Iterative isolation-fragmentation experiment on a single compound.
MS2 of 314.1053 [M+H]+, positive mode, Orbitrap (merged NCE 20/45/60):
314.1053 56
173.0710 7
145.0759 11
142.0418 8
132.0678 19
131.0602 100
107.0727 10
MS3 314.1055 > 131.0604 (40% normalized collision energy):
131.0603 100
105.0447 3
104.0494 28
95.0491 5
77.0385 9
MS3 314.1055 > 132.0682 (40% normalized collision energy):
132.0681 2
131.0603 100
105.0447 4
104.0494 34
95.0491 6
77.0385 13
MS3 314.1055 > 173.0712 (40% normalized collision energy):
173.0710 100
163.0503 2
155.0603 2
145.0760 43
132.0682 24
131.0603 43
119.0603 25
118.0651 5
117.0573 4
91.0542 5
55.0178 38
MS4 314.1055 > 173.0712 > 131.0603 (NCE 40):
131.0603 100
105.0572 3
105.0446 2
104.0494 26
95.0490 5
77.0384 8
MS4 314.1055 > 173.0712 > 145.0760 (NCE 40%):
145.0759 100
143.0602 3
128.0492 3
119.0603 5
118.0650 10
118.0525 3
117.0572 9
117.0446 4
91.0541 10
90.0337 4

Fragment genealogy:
C17H17ClN3O+ -(C9H10ClNO)-> C8H7N2+
C17H17ClN3O+ -(C9H9ClNO)-> C8H8N2+
C17H17ClN3O+ -(C7H8ClN)-> C10H9N2O+ -(C2H2O)-> C8H7N2+
C17H17ClN3O+ -(C7H8ClN)-> C10H9N2O+ -(CO)-> C9H9N2+
Q: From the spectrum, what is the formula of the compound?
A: C17H16ClN3O
Q: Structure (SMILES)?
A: Cc1ccc(NC(=O)CCc2ccc3nc[nH]c3c2)cc1Cl
Q: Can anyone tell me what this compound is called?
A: 3-(1H-1,3-BENZODIAZOL-5-YL)-N-(3-CHLORO-4-METHYLPHENYL)PROPANAMIDE
